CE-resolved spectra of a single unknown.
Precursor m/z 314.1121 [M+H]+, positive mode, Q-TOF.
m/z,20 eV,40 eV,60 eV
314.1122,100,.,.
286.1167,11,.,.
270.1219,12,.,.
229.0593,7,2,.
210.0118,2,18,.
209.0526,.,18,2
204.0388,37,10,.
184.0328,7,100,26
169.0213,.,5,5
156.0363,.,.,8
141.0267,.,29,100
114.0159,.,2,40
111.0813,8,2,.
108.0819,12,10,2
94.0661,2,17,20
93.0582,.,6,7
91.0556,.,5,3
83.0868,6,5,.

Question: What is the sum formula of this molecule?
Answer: C14H14F3N3O2
Question: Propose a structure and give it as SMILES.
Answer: CC(Cc1nc(-c2ccc(C(F)(F)F)[nH]c2=O)no1)C1CC1
